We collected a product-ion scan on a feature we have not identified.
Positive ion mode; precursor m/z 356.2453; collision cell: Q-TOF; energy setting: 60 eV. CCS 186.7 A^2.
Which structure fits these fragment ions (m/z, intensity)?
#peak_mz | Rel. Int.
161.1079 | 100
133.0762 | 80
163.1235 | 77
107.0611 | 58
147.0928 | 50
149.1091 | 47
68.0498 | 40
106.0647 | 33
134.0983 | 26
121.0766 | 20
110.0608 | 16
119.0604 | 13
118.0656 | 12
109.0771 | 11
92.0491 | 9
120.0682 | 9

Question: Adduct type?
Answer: [M+H]+
Question: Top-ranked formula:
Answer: C20H29N5O
Question: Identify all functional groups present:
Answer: secondary amine; aniline nitrogen; pyridine; pyrrolidine; pyrazole
Question: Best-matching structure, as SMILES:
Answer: CCn1cc(C2OCCCC2NCc2ccc(N3CCCC3)nc2)cn1
Question: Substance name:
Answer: (2R,3S)-2-(1-ethyl-1H-pyrazol-4-yl)-N-{[6-(pyrrolidin-1-yl)pyridin-3-yl]methyl}oxan-3-amine
